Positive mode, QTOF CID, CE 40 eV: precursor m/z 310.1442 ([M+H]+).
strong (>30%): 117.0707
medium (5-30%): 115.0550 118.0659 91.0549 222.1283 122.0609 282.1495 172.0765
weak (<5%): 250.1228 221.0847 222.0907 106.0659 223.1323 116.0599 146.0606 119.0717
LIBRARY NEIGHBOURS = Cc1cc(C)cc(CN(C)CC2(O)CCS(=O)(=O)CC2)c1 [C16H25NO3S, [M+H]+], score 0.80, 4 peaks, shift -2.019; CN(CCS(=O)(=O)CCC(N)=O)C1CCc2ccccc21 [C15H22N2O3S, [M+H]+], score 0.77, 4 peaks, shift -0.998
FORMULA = C19H19NO3
PRECURSOR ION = C19H20NO3+
GROUPS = carboxylic acid, amide, benzene ring
SMILES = O=C(O)CCc1ccc(NC(=O)C2(c3ccccc3)CC2)cc1
